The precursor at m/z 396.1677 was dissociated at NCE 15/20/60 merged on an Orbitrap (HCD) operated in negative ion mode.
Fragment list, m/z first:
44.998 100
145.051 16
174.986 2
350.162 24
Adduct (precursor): [M+HCOO]-
Chemical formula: C19H21N5O2
Key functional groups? amide, pyridine, piperidine, furan
Give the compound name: N-[(5-METHYLFURAN-2-YL)METHYL]-1-{PYRIDO[2,3-B]PYRAZIN-7-YL}PIPERIDINE-4-CARBOXAMIDE
Canonical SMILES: Cc1ccc(CNC(=O)C2CCN(c3cnc4nccnc4c3)CC2)o1
